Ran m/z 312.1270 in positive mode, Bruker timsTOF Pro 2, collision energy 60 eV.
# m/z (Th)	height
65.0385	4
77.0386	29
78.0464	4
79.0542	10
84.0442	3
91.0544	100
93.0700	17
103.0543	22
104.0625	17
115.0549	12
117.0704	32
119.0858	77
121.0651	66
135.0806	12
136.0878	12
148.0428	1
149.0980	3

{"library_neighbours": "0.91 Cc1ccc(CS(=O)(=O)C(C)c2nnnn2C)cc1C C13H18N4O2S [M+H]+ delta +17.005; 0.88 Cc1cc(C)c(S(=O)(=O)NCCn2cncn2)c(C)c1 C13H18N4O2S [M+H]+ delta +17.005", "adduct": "[M+H]+", "candidate_formulas": "C15H21NO4S (+1.9 ppm), C17H23Cl2N (-3.3 ppm), C11H20F2N3O3P (-4.2 ppm), C14H24Cl2FNO (-7.0 ppm), C12H23Cl2N3O2 (+9.6 ppm); 35 CHNOPSFCl formulas within 10 ppm", "formula": "C15H21NO4S", "smiles": "Cc1cc(C)c(OCC(=O)NC2CCS(=O)(=O)C2)c(C)c1"}
